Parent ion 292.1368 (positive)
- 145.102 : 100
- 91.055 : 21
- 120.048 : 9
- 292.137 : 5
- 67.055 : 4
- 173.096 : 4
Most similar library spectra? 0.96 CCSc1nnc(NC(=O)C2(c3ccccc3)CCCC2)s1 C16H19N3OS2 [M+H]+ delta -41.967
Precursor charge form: [M+H]+
Formulas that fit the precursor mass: C16H21NO2S (+0.8 ppm), C11H22ClN5S (+3.7 ppm), C12H21NO7 (-7.8 ppm), C8H18ClN9O (-9.5 ppm); 21 CHNOPSFCl formulas within 10 ppm
Which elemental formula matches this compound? C16H21NO2S
What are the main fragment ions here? 173.096 C12H13O+; 145.102 C11H13+; 120.048 C4H10NOS+; 91.055 C7H7+; 67.055 C5H7+
Which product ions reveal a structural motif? 91.055 = benzyl/tropylium
Q: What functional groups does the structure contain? amide, benzene ring
What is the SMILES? O=C(N1CCS(=O)CC1)C1(Cc2ccccc2)CCC1
MS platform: Bruker timsTOF Pro 2
Which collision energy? 20 eV
Collision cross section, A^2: 163.6
